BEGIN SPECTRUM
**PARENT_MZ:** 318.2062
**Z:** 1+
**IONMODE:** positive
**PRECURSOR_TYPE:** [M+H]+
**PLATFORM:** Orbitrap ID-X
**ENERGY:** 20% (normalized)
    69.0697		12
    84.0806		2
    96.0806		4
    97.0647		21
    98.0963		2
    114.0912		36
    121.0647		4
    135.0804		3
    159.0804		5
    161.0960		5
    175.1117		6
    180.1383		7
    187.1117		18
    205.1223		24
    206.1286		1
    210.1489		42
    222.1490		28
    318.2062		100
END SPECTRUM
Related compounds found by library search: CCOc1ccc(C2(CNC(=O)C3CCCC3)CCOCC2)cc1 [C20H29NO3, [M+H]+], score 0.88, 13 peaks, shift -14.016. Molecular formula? C19H27NO3. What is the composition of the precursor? C19H28NO3+. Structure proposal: COc1ccccc1C1(CNC(=O)C2CCCC2)CCOCC1.
